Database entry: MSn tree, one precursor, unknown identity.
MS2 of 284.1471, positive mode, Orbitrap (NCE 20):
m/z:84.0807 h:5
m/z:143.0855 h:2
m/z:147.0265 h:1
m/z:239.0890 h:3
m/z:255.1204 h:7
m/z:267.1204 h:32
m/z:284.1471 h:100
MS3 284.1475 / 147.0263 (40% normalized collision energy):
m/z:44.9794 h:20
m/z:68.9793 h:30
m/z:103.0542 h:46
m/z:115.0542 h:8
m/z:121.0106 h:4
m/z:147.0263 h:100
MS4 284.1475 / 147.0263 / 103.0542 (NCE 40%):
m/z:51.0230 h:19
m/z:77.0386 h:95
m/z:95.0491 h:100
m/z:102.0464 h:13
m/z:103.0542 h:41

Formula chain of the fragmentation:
C18H22NS+, minus C9H15N gives C9H7S+, minus CS gives C8H7+
{"adduct": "[M+H]+", "formula": "C18H21NS", "name": "Tedatioxetine", "smiles": "Cc1ccc(Sc2ccccc2C2CCNCC2)cc1"}
